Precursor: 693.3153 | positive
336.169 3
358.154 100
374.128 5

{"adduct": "[2M+Na]+", "formula": "C20H21N3O2", "instrument": "Bruker timsTOF Pro 2", "collision_energy": "20 eV", "ccs": "254.9"}
